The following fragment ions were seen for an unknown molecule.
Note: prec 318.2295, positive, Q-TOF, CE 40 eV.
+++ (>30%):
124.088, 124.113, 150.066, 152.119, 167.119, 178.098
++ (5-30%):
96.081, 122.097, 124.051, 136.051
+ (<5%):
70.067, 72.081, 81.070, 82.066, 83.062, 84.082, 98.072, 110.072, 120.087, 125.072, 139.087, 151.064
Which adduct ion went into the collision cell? [M+H]+
Formula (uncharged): C17H27N5O
2D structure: Cn1nc(C2CCC2)cc1NC(=O)NC1CCN(C2CC2)CC1
